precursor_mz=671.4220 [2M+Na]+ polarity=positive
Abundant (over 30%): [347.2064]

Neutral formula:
C16H28N4O3
MS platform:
Bruker timsTOF Pro 2
Collision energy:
stepped 20/40/60 eV
CCS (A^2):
272.5
